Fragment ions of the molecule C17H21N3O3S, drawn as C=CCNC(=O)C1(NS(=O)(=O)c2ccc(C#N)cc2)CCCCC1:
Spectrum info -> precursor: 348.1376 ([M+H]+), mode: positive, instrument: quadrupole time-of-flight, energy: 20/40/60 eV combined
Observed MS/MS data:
[79.0548,7] <C6H7+>
[81.0705,22] <C6H9+>
[83.0860,5] <C6H11+>
[84.0450,17] <C4H6NO+>
[98.0970,12] <C6H12N+>
[102.0343,28] <C7H4N+>
[109.0654,12] <C7H9O+>
[130.0405,7]
[138.1284,3] <C9H16N+>
[150.0015,3] <C7H4NOS+>
[165.9963,10] <C7H4NO2S+>
[166.1231,100] <C10H16NO+>
[183.0231,8]
[195.0231,4]
[263.0859,61] <C13H15N2O2S+>
[348.1389,7] <C17H22N3O3S+>
Collision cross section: 183.1
